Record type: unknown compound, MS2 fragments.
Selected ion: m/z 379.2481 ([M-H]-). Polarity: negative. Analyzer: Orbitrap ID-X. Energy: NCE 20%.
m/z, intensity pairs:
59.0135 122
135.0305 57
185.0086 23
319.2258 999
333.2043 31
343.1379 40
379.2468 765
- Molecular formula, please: C22H36O5
- Best-matching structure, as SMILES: C1(C)(C)CCCC2(C)C(CCC(C)CC(=O)O)=C(C)C(O)C(OC(C)=O)C12
